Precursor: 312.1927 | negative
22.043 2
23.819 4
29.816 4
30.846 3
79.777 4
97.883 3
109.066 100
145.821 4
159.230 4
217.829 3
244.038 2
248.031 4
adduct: [M+HCOO]-
neutral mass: 267.1947
candidate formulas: C14H25N3O2 (-0.7 ppm), C7H25N9S (-3.2 ppm), C11H26FN3O3 (-5.0 ppm), C12H24F3N3 (+8.5 ppm), C10H21N9 (+9.4 ppm); 7 CHNOPSFCl formulas within 10 ppm
formula: C14H25N3O2
fragments: 109.066 C7H9O-
smiles: CNC(=O)NC1CN(C(=O)C2(CC(C)C)CCC2)C1
name: 3-methyl-1-{1-[1-(2-methylpropyl)cyclobutanecarbonyl]azetidin-3-yl}urea
instrument: Bruker timsTOF Pro 2
collision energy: 60 eV
ccs: 190.7
